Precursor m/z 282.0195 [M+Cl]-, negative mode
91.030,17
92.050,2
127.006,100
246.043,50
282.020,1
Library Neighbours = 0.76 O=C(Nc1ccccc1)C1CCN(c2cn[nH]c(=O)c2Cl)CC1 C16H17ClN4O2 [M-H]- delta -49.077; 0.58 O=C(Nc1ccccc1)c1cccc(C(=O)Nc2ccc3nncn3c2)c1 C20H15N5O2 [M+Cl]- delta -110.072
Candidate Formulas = C7H10ClF4N3 (+0.7 ppm), C6H11F2NO7 (-1.0 ppm), C12H10ClN3O (-4.6 ppm), C5H15ClN3O4P (+5.0 ppm); 13 CHNOPSFCl formulas within 5 ppm
Formula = C12H10ClN3O
Class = Organoheterocyclic compounds > Pyridines and derivatives > Halopyridines
Smiles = N(C(=O)Nc1ccccc1)c1ccnc(Cl)c1
Name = Forchlorfenuron
Instrument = Orbitrap ID-X
Collision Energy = merged NCE 15/20/60
